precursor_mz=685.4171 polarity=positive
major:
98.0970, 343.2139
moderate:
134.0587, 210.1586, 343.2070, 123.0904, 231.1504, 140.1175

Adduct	[2M+H]+
Formula	C19H26N4O2
Precursor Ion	C38H53N8O4+
Fragments	343.2139 C19H27N4O2+, 210.1586 C11H20N3O+, 134.0587 C8H8NO+, 123.0904 C7H11N2+, 98.0970 C6H12N+
Smiles	Cc1ccc(CC(=O)N2CCCCCC2c2noc(C(C)C)n2)cn1
Instrument	Bruker timsTOF Pro 2
Collision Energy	60 eV
Ccs	265.8
